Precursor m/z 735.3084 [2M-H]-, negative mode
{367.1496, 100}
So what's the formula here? C16H19F3N6O. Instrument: Bruker timsTOF Pro 2. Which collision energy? 20 eV. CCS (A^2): 263.4.
